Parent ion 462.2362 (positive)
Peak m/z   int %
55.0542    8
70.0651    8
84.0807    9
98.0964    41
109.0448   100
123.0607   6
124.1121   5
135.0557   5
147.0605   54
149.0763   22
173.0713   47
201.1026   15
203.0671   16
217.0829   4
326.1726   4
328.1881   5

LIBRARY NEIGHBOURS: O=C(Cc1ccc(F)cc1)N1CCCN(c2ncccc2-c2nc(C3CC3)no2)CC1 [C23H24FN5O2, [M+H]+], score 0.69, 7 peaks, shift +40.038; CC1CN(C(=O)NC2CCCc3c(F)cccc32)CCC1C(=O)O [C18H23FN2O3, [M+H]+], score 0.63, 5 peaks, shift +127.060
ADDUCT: [M+H]+
FORMULA: C28H29F2N3O
PRECURSOR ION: C28H30F2N3O+
FRAGMENTS: 173.0713 C10H9N2O+, 147.0605 C10H8F+, 109.0448 C7H6F+
CLASS: Benzene and substituted derivatives / Diphenylmethanes
GROUPS: tertiary amine, benzene ring, piperidine, imidazole, aryl fluoride
NAME: pimozide
SMILES: O=c1[nH]c2ccccc2n1C1CCN(CCCC(c2ccc(F)cc2)c2ccc(F)cc2)CC1
INSTRUMENT: Orbitrap ID-X
COLLISION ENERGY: NCE 60
